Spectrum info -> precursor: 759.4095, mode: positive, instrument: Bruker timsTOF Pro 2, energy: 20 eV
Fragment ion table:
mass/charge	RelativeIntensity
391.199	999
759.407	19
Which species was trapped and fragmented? [2M+Na]+
Based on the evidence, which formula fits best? C22H28N2O3
Annotate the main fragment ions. 391.199 C22H28N2NaO3+
